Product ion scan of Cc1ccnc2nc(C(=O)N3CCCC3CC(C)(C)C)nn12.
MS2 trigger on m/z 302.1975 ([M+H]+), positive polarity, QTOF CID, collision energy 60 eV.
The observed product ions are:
Dominant: 161.047,93.046
Intermediate: 135.068,106.041,79.030,160.063
Minor: 81.046,119.049
Collision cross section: 175.7
